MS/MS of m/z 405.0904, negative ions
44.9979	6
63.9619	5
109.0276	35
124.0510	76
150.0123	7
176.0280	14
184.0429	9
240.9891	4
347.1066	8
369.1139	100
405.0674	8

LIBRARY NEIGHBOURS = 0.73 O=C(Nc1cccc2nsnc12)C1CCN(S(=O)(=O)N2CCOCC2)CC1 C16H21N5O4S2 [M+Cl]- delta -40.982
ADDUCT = [M+Cl]-
CANDIDATE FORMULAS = C17H18N6O2S (-0.5 ppm), C12H21F2N4O5P (-2.1 ppm), C14H25ClFN2O4P (-3.9 ppm), C22H23FS2 (-4.1 ppm); 61 CHNOPSFCl formulas within 5 ppm
FORMULA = C17H18N6O2S
SMILES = C1C(C(=O)Nc2cc(OC)ncn2)CCCN1c1ncnc2sccc12
INSTRUMENT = Orbitrap ID-X
COLLISION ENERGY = merged NCE 15/20/60
